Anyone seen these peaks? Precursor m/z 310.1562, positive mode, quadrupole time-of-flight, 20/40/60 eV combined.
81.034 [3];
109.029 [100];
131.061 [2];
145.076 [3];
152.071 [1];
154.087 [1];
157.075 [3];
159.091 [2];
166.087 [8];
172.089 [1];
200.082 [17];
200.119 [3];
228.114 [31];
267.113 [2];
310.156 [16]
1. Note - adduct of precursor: [M+H]+
2. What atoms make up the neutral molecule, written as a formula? C18H19N3O2
3. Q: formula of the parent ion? C18H20N3O2+
4. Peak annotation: 228.114 C13H14N3O+; 200.082 C11H10N3O+; 109.029 C6H5O2+
5. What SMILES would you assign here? Cc1ccoc1C(=O)N1CCCN(c2ccccc2C#N)CC1
6. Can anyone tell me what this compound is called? 2-[4-(3-methylfuran-2-carbonyl)-1,4-diazepan-1-yl]benzonitrile
